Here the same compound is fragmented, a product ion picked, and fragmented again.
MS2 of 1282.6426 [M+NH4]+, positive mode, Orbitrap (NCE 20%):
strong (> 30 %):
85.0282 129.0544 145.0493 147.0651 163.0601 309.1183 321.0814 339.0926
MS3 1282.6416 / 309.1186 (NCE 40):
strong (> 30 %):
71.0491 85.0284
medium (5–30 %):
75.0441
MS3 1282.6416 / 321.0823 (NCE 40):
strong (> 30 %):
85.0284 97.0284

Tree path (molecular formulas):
C60H100NO28+, minus C48H79NO19 gives C12H21O9+
C60H100NO28+, minus C48H83NO18 gives C12H17O10+
{"formula": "C60H96O28", "class": "Terpene glycosides", "smiles": "CC(=O)OC1C(OC(=O)C(C)C)C2(CO)C(CC1(C)C)C1=CCC3C4(C)CCC(OC5OC(C)C(OC6OC(C(=O)O)C(O)C(OC7OC(CO)C(O)C(O)C7OC7OC(CO)C(O)C(O)C7O)C6O)C(O)C5O)C(C)(C)C4CCC3(C)C1(C)C(O)C2O"}
